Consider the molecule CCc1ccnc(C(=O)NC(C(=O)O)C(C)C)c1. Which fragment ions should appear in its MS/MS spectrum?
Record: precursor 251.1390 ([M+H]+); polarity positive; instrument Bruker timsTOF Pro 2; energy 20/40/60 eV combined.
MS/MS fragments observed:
77.0386:28 79.0542:22 106.0655:96 133.0762:9 134.0607:9 187.1233:26 205.1342:100 251.1387:9
